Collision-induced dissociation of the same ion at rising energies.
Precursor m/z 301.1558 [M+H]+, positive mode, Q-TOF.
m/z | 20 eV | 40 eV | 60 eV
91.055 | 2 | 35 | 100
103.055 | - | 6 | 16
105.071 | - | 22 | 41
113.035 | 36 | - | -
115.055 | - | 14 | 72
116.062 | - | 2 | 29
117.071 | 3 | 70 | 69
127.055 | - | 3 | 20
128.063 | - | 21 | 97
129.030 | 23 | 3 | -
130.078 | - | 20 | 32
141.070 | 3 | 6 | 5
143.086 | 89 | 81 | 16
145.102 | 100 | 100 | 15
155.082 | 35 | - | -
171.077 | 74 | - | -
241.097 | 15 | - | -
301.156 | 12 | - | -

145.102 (C11H13+) is most intense at low collision energy but is overtaken by 91.055 (C7H7+) at high collision energy.
What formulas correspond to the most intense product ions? 241.097 C14H13N2O2+, 171.077 C7H11N2O3+, 155.082 C7H11N2O2+, 145.102 C11H13+, 143.086 C11H11+, 130.078 C10H10+, 129.030 C4H5N2O3+, 128.063 C10H8+
Give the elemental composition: C17H20N2O3
Structure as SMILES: CC(C)N1C(=O)C(=O)N(CC2CCc3ccccc3C2)C1=O
